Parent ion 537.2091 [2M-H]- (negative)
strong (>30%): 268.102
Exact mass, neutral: 269.1086
State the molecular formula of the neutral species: C13H19NO3S
MS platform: Bruker timsTOF Pro 2
Which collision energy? 20 eV
CCS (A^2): 227.0
